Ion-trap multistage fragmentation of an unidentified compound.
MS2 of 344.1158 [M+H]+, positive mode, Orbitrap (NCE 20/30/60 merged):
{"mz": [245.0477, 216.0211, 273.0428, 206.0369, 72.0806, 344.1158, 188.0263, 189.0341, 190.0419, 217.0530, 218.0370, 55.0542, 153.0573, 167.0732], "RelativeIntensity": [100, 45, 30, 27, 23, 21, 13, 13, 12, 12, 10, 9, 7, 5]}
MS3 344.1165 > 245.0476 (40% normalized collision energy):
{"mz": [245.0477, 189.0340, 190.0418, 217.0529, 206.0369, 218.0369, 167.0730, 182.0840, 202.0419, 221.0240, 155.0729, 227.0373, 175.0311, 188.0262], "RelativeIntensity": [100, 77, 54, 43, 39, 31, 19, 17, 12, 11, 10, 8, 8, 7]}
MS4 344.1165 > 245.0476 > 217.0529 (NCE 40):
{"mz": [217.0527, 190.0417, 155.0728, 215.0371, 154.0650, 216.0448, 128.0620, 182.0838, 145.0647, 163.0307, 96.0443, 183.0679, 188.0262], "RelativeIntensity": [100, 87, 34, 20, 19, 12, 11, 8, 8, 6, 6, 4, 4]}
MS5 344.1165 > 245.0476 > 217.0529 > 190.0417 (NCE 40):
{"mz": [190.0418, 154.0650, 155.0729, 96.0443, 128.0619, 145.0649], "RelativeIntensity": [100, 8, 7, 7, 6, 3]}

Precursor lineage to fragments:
C18H19ClN3O2+ -(C5H9NO)-> C13H10ClN2O+ -(CO)-> C12H10ClN2+ -(CHN)-> C11H9ClN+
1. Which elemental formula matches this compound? C18H18ClN3O2
2. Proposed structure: O=C(CNC(=O)c1cncc(-c2ccc(Cl)cc2)c1)NCC1CC1
3. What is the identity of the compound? 2-{[5-(4-chlorophenyl)pyridin-3-yl]formamido}-N-(cyclopropylmethyl)acetamide
